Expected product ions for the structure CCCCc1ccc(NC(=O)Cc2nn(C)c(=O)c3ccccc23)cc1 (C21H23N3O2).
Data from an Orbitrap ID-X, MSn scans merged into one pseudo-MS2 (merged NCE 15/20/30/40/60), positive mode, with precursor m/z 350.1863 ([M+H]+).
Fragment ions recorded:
# moderate (5-30%)
145.076 [C9H9N2+] 150.128 [C10H16N+]
# major (>30%)
350.186 [C21H24N3O2+] 201.066 [C11H9N2O2+] 173.071 [C10H9N2O+] 91.054 [C7H7+] 146.060 [C9H8NO+] 155.060 [C10H7N2+]
